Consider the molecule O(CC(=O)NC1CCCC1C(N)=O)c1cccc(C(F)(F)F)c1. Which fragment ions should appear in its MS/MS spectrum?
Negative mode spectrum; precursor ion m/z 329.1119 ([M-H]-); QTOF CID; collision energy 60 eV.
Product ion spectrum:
m/z (Th)	relative abundance	annotation
121.0093	0.199	C7H2FO-
141.0154	0.116	C7H3F2O-
160.0387	0.033
161.0218	1.000	C7H4F3O-
